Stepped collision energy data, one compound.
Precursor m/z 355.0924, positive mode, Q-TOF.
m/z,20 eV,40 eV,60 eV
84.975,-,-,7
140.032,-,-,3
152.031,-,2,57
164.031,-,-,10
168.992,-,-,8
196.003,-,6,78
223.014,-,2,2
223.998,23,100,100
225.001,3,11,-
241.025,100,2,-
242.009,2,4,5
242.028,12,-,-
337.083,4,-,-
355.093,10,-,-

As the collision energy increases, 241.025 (C10H7F2N2OS+) gives way to 223.998 (C10H4F2NOS+) as the dominant ion.
- Anyone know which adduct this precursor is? [M+H]+
- Anyone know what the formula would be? C16H16F2N2O3S
- Identify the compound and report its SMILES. O=C(NC1(CO)CCOCC1)c1csc(-c2c(F)cccc2F)n1
